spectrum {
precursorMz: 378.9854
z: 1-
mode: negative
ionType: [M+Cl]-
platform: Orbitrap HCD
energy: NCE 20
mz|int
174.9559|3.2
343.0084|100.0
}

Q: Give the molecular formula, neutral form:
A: C16H13BrN2O2
Q: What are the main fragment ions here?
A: 343.0084 C16H12BrN2O2-
Q: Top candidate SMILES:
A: c1(C(=O)Nc2ccc3c(c2)CC(=O)N3C)cccc(Br)c1
